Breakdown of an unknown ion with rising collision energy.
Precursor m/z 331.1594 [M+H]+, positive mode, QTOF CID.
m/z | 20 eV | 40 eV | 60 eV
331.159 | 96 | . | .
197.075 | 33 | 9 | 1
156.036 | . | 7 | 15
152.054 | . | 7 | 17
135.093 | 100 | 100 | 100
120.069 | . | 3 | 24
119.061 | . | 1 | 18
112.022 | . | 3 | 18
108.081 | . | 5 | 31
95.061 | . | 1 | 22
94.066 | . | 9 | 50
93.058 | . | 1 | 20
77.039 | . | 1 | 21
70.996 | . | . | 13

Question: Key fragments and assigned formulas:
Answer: 197.075 C9H13N2OS+; 156.036 C6H8N2OS+; 152.054 C8H10NS+; 135.093 C8H11N2+; 120.069 C7H8N2+; 119.061 C7H7N2+; 112.022 C5H6NS+; 108.081 C7H10N+
Question: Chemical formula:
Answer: C17H22N4OS
Question: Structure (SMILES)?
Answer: Cc1nc(CC2CC2)sc1C(=O)NC1CCCc2nn(C)cc21
Question: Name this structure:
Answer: 2-(cyclopropylmethyl)-4-methyl-N-(2-methyl-4,5,6,7-tetrahydro-2H-indazol-4-yl)-1,3-thiazole-5-carboxamide
